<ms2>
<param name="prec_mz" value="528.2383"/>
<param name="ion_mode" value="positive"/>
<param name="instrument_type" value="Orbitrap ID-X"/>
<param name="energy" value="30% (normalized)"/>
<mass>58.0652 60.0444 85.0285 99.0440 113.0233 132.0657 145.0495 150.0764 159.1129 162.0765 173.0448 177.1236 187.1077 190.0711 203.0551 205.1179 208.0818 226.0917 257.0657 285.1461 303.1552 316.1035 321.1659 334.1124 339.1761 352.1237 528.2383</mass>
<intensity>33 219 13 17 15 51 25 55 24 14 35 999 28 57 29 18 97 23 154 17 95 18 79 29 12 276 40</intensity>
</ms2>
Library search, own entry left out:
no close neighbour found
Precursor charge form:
[M+H]+
Neutral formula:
C20H37N3O13
Determine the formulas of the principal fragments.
352.1237 C13H22NO10+; 177.1236 C7H17N2O3+; 60.0444 C2H6NO+
Annotated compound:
hygromycin b
Connectivity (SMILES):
CNC1CC(N)C(O)C(OC2OC(CO)C(O)C3OC4(OC(C(N)CO)C(O)C(O)C4O)OC23)C1O
Which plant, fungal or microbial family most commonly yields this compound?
Streptomycetaceae
